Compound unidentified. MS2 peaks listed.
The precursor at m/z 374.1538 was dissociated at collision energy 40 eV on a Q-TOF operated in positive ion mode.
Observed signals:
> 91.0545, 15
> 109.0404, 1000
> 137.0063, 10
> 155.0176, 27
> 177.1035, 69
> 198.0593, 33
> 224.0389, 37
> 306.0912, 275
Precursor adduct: [M+H]+
Neutral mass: 373.1460
Which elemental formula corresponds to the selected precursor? C19H24N3O3S+
Annotated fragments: 306.0912 C14H16N3O3S+, 177.1035 C10H13N2O+, 109.0404 C5H5N2O+
Which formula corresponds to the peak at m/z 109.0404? C5H5N2O+
What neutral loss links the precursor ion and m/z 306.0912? C5H8
Elemental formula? C19H23N3O3S
In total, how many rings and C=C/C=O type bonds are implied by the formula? 10
Which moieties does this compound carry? amide; benzene ring; pyrazole
SMILES: Cc1c(C(=O)N2CCS(=O)(=O)c3ccccc3C2)cnn1C1CCCC1
